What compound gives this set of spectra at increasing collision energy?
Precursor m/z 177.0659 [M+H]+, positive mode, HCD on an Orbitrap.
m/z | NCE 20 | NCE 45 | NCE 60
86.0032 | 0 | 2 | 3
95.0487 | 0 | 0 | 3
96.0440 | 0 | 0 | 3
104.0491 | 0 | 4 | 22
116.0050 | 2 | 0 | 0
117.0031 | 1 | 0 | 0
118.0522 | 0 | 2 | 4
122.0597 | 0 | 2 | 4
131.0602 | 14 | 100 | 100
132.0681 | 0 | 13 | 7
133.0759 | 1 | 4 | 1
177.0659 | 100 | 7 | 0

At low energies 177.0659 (C9H9N2O2+) dominates the spectrum; 131.0602 (C8H7N2+) does so at high energies.
Formula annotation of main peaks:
132.0681 C8H8N2+; 131.0602 C8H7N2+
Identify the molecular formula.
C9H8N2O2
Which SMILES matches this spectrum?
O=C(O)Cc1c[nH]c2ncccc12
